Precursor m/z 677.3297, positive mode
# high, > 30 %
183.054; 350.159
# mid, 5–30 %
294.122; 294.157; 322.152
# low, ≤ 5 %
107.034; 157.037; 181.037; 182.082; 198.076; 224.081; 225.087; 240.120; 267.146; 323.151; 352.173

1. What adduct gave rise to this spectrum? [2M+Na]+
2. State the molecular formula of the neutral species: C17H21N5O2
3. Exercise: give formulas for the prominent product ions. 350.159 C17H21N5NaO2+
4. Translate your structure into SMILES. CC1(C2CC2)COCCN1C(=O)c1cn(Cc2ccccn2)nn1
5. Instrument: Bruker timsTOF Pro 2
6. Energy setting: 60 eV
7. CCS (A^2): 271.9
